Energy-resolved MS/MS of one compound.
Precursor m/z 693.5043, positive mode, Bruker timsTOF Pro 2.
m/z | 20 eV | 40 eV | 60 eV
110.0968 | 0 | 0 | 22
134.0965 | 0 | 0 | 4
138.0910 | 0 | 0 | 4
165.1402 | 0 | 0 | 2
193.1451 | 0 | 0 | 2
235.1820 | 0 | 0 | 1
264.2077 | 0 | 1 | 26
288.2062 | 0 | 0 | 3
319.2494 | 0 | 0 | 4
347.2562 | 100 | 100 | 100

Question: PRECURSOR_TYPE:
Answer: [2M+H]+
Question: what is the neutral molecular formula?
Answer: C18H30N6O
Question: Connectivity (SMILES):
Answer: CC1CCC(NC(=O)C23CCCN(CC2)C3)CN1Cc1cnnn1C
Question: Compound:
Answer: N-{6-methyl-1-[(1-methyl-1H-1,2,3-triazol-5-yl)methyl]piperidin-3-yl}-1-azabicyclo[3.2.1]octane-5-carboxamide
